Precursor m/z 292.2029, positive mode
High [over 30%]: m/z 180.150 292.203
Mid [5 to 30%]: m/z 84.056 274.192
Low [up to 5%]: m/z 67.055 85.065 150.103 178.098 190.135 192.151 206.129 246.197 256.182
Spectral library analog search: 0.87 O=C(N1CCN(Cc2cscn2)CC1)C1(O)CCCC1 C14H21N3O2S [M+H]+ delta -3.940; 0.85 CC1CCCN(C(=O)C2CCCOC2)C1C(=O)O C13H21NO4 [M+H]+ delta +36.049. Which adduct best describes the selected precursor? [M+H]+. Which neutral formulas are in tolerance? C9H25N9S (+0.9 ppm), C14H30NO3P (-2.4 ppm), C15H30ClNO2 (-3.0 ppm), C16H25N3O2 (+3.3 ppm), C11H23F2N7 (-9.2 ppm); 9 CHNOPSFCl formulas within 10 ppm. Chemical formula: C16H25N3O2. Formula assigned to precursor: C16H26N3O2+. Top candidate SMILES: C1CCCC(c2cc(NC(=O)C3CCOCC3)n[nH]2)CC1. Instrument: Bruker timsTOF Pro 2. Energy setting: stepped 20/40/60 eV. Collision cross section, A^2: 180.4.
